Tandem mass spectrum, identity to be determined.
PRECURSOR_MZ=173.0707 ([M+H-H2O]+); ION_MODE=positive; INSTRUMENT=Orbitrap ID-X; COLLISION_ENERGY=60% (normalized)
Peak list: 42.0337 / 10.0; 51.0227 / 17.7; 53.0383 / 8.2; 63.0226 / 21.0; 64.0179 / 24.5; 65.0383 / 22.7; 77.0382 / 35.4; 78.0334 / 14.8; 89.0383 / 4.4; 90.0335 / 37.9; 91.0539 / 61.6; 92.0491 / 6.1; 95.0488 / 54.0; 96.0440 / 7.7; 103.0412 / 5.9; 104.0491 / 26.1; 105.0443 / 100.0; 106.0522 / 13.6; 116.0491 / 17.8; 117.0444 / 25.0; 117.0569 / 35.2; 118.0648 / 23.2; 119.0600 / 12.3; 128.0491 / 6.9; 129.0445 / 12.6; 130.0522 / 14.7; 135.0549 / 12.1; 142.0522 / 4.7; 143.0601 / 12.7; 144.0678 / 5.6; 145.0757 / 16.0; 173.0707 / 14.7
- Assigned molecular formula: C10H10N2O2
- Inferred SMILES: Cc1cc(C)n2ccc(C(=O)O)c2n1
